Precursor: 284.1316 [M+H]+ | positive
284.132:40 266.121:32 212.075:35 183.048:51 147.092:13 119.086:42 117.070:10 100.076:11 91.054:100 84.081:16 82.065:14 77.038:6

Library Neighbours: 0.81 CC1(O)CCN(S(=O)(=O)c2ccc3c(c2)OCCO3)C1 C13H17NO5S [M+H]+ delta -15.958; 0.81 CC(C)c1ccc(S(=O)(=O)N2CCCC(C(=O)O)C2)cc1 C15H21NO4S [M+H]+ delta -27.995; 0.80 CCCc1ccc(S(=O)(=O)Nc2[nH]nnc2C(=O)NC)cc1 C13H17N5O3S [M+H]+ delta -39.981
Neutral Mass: 283.1242
Formula: C14H21NO3S
Groups: alcohol; sulfonamide; benzene ring; piperidine
Smiles: CCCc1ccc(S(=O)(=O)N2CCC(O)CC2)cc1
Instrument: Bruker timsTOF Pro 2
Collision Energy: 20/40/60 eV combined
Ccs: 165.4
